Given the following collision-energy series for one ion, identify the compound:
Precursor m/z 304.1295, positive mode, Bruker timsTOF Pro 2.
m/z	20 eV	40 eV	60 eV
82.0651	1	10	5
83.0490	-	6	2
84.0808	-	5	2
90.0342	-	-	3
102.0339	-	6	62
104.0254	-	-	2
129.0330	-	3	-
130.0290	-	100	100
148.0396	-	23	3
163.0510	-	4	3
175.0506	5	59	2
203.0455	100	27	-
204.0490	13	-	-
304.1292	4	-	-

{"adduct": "[M+H]+", "formula": "C15H17N3O4", "smiles": "O=C(Cn1[nH]c(=O)c2ccccc2c1=O)NCC1CCOC1"}
